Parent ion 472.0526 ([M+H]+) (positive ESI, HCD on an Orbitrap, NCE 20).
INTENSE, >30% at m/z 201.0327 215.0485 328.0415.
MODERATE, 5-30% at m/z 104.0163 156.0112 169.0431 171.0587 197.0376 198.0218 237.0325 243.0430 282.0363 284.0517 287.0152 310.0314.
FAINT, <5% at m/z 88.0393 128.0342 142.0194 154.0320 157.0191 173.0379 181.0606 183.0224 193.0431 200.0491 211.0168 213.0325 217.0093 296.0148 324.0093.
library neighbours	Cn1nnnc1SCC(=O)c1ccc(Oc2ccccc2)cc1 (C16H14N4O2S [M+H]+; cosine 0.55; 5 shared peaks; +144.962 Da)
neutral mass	471.0453
formula	C15H17N7O5S3
fragments	328.0415 C12H14N3O4S2+, 310.0314 C12H12N3O3S2+, 243.0430 C9H11N2O4S+, 215.0485 C8H11N2O3S+, 201.0327 C7H9N2O3S+, 198.0218 C8H8NO3S+, 171.0587 C7H11N2OS+, 156.0112 C6H6NO2S+
smiles	C(#N)CSCC(=O)NC1(OC)C(=O)N2C(C(=O)O)=C(CSc3nnnn3C)CSC21
name	cefmetazole
